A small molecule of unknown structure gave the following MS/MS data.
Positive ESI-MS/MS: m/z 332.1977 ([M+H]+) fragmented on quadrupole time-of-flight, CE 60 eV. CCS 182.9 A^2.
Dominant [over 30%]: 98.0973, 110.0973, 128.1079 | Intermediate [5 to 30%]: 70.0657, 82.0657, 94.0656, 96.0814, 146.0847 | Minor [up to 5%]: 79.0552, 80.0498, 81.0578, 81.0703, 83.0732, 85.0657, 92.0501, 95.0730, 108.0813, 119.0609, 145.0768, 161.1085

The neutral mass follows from [M+H]+ as 332.1977 - 1.0073 = 331.1904 Da.
Q: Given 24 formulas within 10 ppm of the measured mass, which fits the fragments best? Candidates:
C11H25N9OS +0.4 ppm, 100%
C18H25N3O3 +2.5 ppm, 100%
C12H26N7O2P +5.6 ppm, 100%
Rather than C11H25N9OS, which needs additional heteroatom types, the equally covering C18H25N3O3 is selected (+2.5 ppm, RDBE 8).
Peak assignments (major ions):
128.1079 C7H14NO+, loss of C11H12N2O2
110.0973 C7H12N+, loss of C11H14N2O3
98.0973 C6H12N+, loss of C12H14N2O3
94.0656 C6H8N+, loss of C12H18N2O3
82.0657 C5H8N+, loss of C13H18N2O3
Structure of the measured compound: 4-[2-(3-hydroxy-3-methylpiperidin-1-yl)acetyl]-3,3-dimethyl-1,2,3,4-tetrahydroquinoxalin-2-one, C18H25N3O3, CC1(O)CCCN(CC(=O)N2c3ccccc3NC(=O)C2(C)C)C1.
